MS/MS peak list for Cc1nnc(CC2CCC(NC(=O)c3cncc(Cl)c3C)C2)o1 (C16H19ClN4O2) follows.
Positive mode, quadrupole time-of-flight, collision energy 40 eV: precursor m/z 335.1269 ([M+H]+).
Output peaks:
- low: 91.0418
- mid: 90.0339 / 99.0003 / 99.0563 / 165.1036
- high: 126.0115 / 154.0061
CCS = 177.1
